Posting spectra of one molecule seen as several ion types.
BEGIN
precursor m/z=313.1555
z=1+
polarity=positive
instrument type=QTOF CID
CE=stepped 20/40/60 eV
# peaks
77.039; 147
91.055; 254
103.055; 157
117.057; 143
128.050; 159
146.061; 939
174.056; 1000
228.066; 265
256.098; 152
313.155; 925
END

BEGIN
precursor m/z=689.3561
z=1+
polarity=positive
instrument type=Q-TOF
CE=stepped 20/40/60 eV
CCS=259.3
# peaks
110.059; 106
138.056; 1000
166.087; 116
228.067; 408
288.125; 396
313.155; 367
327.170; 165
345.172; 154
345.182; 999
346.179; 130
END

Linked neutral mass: 344.1744 from 313.1555 as [M+H-CH3OH]+, 344.1744 from 689.3561 as [2M+H]+
Formula: C19H24N2O4
Fragments: from the [2M+H]+ precursor, 345.182 C19H25N2O4+, 313.155 C18H21N2O3+, 288.125 C16H18NO4+, 228.067 C13H10NO3+, 138.056 C7H8NO2+
Smiles: COC(=O)c1cc(NC(=O)C2(C(=O)NC3CC3)CCC2)cc(C)c1C
Name: methyl 5-[1-(cyclopropylcarbamoyl)cyclobutaneamido]-2,3-dimethylbenzoate
